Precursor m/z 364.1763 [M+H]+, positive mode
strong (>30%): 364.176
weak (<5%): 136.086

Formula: C20H21N5O2
Groups: amide, benzene ring, pyridine
Smiles: Cc1cccc(Oc2ccc(C(=O)NC3CCc4nnc(C)n4C3)nc2)c1
Name: N-{3-methyl-5H,6H,7H,8H-[1,2,4]triazolo[4,3-a]pyridin-6-yl}-5-(3-methylphenoxy)pyridine-2-carboxamide
Instrument: Orbitrap ID-X
Collision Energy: 15% (normalized)
